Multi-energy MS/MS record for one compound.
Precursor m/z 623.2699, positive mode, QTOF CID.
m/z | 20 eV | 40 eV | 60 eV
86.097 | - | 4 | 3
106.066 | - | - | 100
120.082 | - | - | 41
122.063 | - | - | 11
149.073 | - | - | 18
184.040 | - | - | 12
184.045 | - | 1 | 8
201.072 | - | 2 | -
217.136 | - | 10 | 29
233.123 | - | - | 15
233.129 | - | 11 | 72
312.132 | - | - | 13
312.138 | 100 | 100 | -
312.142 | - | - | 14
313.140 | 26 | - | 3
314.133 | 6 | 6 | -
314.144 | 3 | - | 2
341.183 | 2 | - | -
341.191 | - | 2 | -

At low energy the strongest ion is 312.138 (C14H22N3O3S+), but at high energy 106.066 (C7H8N+) outgrows it.
- Precursor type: [2M+H]+
- Exercise: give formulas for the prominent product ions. 312.138 C14H22N3O3S+, 149.073 C8H9N2O+, 106.066 C7H8N+
- Best-fit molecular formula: C14H21N3O3S
- Translate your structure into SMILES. CNS(=O)(=O)c1ccc(CNC(=O)NCC2CCC2)cc1
